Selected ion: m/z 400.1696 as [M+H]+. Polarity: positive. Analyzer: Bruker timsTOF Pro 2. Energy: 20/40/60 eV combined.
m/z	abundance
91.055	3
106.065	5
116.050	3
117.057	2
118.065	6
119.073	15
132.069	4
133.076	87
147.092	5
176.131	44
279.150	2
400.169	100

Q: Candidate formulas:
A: C19H19F2N7O (+1.0 ppm), C21H25N3O3S (+1.7 ppm), C17H25N3O8 (-4.6 ppm), C15H27ClF5NO3 (+5.9 ppm), C11H20F3N9O4 (+8.2 ppm); 107 CHNOPSFCl formulas within 10 ppm
Q: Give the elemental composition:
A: C21H25N3O3S
Q: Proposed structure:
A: CCCN1Cc2cccc(NS(=O)(=O)c3ccc4c(c3)C(C)(C)C(=O)N4)c2C1
